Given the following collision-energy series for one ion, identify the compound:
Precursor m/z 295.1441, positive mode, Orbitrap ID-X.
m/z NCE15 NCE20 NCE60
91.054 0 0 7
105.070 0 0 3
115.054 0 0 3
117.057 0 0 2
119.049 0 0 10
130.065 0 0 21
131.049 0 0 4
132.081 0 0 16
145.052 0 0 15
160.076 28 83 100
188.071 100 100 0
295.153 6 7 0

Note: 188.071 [C11H10NO2+] is the top peak at low CE, replaced by 160.076 [C10H10NO+] once the energy is high.
{"adduct": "[M+H]+", "fragments": "188.071 C11H10NO2+; 160.076 C10H10NO+; 145.052 C9H7NO+; 132.081 C9H10N+; 130.065 C9H8N+; 119.049 C8H7O+", "formula": "C18H18N2O2", "smiles": "c1ccc2c(c1)CCN(CC(=O)NCc1ccccc1)C2=O"}
